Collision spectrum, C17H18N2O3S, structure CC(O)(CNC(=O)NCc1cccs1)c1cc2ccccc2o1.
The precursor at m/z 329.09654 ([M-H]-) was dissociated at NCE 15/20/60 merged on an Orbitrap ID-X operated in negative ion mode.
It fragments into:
add_peak(41.99820, 7) = CNO-
add_peak(70.02946, 16) = C3H4NO-
add_peak(72.04510, 9) = C3H6NO-
add_peak(82.99599, 5) = C4H3S-
add_peak(98.02441, 33) = C4H4NO2-
add_peak(112.02261, 4) = C5H6NS-
add_peak(117.03459, 44) = C8H5O-
add_peak(174.09244, 2) = C11H12NO-
add_peak(201.10325, 4) = C12H13N2O-
add_peak(211.05470, 100) = C9H11N2O2S-
add_peak(216.06663, 10) = C12H10NO3-
add_peak(258.09601, 3)
add_peak(285.10749, 26) = C16H17N2OS-
add_peak(329.09787, 8) = C17H17N2O3S-
